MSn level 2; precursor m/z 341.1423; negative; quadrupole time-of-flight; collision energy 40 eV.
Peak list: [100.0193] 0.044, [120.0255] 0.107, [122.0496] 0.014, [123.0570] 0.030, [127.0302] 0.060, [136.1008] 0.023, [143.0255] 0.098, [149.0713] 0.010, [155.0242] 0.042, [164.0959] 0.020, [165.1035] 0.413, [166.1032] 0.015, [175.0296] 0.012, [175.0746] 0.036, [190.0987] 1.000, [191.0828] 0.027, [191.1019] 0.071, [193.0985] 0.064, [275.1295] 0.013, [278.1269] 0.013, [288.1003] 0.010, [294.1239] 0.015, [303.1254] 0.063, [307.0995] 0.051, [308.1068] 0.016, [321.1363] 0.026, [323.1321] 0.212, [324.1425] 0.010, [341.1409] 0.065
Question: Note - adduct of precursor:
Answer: [M-H]-
Question: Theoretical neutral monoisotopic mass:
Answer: 342.1492
Question: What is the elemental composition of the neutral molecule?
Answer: C18H19FN4O2
Question: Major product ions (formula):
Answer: 323.1321 C18H16FN4O-; 190.0987 C10H12N3O-; 165.1035 C9H13N2O-
Question: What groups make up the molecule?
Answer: amide, nitrile, benzene ring, pyrimidine, aryl fluoride
Question: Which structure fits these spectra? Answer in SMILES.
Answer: Cc1nc(C(C)(C)C)[nH]c(=O)c1C(=O)NCc1ccc(C#N)cc1F
